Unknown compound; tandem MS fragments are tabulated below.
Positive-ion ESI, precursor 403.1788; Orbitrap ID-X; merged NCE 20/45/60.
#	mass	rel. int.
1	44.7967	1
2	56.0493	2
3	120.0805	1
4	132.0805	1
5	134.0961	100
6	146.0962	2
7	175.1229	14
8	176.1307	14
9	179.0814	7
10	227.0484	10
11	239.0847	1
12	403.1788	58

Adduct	[M+H]+
Formula	C20H26N4O3S
Groups	lactam; aniline nitrogen; sulfonamide; benzene ring; piperazine
Smiles	Cc1ccccc1N1CCN(S(=O)(=O)c2cc3n(c2)CCCN(C)C3=O)CC1
Name	2-METHYL-8-{[4-(2-METHYLPHENYL)PIPERAZIN-1-YL]SULFONYL}-1H,2H,3H,4H,5H-PYRROLO[1,2-A][1,4]DIAZEPIN-1-ONE
